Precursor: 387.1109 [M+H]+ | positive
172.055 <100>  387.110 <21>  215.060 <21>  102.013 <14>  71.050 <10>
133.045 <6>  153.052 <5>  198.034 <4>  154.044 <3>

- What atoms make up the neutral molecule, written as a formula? C16H17F3N4O2S
- Annotated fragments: 133.045 C9H6F+; 102.013 C2H4N3S+; 71.050 C4H7O+
- State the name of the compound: 3-[5-(oxolan-2-yl)-1,3,4-thiadiazol-2-yl]-1-{1-[3-(trifluoromethyl)phenyl]ethyl}urea
- Inferred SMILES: CC(NC(=O)Nc1nnc(C2CCCO2)s1)c1cccc(C(F)(F)F)c1
- Instrument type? Bruker timsTOF Pro 2
- Which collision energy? 20/40/60 eV combined
- CCS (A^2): 186.7
